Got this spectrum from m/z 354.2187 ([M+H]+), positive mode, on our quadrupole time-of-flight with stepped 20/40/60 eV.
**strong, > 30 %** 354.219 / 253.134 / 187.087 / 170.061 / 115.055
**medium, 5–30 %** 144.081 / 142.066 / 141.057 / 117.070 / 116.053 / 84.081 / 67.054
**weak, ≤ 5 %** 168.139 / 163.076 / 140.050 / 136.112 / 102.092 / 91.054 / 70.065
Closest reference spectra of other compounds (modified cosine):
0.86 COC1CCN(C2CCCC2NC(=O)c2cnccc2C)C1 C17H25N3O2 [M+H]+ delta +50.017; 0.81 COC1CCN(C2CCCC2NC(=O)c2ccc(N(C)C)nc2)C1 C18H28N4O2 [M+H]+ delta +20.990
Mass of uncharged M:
353.2103
Formula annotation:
C21H27N3O2
Note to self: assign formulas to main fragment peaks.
253.134 C16H17N2O+; 187.087 C11H11N2O+; 170.061 C11H8NO+; 144.081 C10H10N+; 142.066 C10H8N+; 141.057 C10H7N+; 117.070 C9H9+; 115.055 C9H7+
Total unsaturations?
10
Structure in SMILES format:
COC1CCN(C2CCCC2NC(=O)c2ccc(C3(C#N)CC3)cc2)C1
Give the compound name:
4-(1-cyanocyclopropyl)-N-[(1R,2S)-2-(3-methoxypyrrolidin-1-yl)cyclopentyl]benzamide
